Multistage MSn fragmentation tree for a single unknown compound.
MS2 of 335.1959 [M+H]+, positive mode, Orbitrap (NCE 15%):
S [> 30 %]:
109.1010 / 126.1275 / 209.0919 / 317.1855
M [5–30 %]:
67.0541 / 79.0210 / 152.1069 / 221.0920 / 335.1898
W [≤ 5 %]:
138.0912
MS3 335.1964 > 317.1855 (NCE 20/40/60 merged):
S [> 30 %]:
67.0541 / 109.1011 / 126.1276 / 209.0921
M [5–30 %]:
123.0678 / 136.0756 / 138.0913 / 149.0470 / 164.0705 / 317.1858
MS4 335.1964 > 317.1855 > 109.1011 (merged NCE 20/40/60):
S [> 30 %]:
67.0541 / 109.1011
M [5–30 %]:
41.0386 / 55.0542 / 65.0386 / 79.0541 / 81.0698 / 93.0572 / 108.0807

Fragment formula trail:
C18H27N2O4+ -(H2O)-> C18H25N2O3+ -(C10H12N2O3)-> C8H13+
{"formula": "C18H26N2O4", "smiles": "COc1ccc(C)cc1NC(=O)C(=O)NCC(O)C1CCCCC1"}
